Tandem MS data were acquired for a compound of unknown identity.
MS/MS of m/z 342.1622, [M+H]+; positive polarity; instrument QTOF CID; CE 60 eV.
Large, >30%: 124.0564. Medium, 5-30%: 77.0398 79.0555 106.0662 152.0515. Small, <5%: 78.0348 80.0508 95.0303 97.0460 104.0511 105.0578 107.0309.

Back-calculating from [M+H]+, 342.1622 - 1.0073 yields a neutral mass of 341.1549 Da.
Accurate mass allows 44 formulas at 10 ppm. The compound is C19H20FN3O2 (+2.8 ppm, 11 rings plus double bonds).
Interpreting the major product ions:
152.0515 C8H7FNO+, loss of C11H14N2O
124.0564 C7H7FN+, loss of C12H14N2O2
97.0460 C6H6F+, loss of C13H15N3O2
For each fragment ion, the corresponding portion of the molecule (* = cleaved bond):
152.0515 *Cc1ccc(C(N)=O)cc1F
97.0460 *c1ccc(*)c(F)c1
Result: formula C19H20FN3O2, SMILES NC(=O)c1ccc(CN(C(=O)c2[nH]ccc2C2CC2)C2CC2)c(F)c1
